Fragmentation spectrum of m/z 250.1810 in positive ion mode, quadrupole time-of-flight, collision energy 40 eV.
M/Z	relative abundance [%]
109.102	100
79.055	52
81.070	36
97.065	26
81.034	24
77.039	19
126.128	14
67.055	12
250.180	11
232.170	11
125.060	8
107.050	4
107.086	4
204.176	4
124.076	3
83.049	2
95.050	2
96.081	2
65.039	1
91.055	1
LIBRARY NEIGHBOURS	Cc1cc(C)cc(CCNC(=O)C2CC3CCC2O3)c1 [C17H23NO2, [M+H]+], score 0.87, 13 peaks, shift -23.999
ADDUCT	[M+H]+
NEUTRAL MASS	249.1729
CANDIDATE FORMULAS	C8H23N7S (+0.6 ppm), C12H24FNO3 (-1.2 ppm), C15H23NO2 (+3.4 ppm), C10H24ClN5 (+6.8 ppm); 5 CHNOPSFCl formulas within 10 ppm
FORMULA	C15H23NO2
FRAGMENTS	109.102 C8H13+; 81.070 C6H9+; 79.055 C6H7+
SMILES	O=C(NCC1CC2CCC1C2)C1CC2CCC1O2
